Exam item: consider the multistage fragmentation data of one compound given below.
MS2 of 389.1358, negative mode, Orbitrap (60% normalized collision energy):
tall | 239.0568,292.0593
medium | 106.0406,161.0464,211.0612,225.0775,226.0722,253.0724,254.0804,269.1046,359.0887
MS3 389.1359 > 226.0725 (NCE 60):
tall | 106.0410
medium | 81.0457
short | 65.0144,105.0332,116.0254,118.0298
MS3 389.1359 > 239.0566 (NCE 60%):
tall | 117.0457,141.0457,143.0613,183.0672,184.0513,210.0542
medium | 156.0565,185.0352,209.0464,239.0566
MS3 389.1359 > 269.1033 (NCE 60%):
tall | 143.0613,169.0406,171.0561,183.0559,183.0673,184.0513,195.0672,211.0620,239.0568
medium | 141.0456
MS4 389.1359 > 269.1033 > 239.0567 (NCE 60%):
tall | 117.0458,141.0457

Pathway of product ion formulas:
C20H17N6O3- -(C6H4N2O)-> C14H13N4O2- -(C2H6)-> C12H7N4O2-
Adduct: [M-H]-
Formula: C20H18N6O3
Smiles: COc1ccc(-c2cc3nccn3c(Nc3ncccc3C(N)=O)n2)cc1OC
Name: BAY 61-3606
